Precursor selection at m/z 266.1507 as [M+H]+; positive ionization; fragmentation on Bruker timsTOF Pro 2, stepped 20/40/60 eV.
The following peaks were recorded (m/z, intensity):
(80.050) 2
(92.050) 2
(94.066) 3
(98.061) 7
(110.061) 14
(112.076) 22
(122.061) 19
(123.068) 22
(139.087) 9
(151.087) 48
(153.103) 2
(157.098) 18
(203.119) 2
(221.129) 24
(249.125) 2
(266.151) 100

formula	C13H19N3O3
smiles	COc1ccnc(CN2CCC(O)(C(N)=O)CC2)c1
